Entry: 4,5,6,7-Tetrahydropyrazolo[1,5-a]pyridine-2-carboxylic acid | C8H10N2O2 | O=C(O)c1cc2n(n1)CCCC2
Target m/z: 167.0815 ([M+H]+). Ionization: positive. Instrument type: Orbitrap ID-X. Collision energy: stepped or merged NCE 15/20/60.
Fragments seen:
strong (>30%): 149.0709 167.0816
medium (5-30%): 51.0228 53.0020 77.0383 79.0176 91.0540 95.0489
weak (<5%): 53.0384 55.0540 65.0383 105.0446
